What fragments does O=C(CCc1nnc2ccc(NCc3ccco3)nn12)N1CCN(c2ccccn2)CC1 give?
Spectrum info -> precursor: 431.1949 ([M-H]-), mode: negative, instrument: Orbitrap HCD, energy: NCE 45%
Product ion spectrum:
173.046 100
336.157 14
145.051 9
146.035 3
351.168 3
309.146 2
